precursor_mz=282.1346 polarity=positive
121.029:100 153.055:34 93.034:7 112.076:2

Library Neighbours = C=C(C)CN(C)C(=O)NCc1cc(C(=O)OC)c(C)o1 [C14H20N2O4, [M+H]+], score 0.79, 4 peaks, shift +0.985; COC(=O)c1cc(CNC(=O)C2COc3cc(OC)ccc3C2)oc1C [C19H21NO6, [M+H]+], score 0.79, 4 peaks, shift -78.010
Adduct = [M+H]+
Neutral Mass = 281.1263
Formula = C14H19NO5
Rdbe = 6
Smiles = COC(=O)c1cc(CN(C)C(=O)C2(CO)CC2)oc1C
Instrument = Bruker timsTOF Pro 2
Collision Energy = 40 eV
